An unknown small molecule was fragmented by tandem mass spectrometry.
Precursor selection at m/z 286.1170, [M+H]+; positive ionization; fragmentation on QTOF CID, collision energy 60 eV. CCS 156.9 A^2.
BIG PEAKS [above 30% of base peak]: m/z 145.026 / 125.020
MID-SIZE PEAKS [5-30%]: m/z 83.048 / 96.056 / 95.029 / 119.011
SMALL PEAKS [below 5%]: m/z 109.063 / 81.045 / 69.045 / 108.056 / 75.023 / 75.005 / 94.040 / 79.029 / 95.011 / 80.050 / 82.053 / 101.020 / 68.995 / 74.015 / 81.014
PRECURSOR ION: C13H15F3N3O+
FRAGMENTS: 145.026 C7H4F3+; 125.020 C7H3F2+; 108.056 C5H6N3+; 96.056 C4H6N3+; 95.029 C6H4F+; 81.045 C4H5N2+; 69.045 C3H5N2+
FORMULA: C13H14F3N3O
SMILES: COCCn1ccc(NCc2cc(F)c(F)c(F)c2)n1
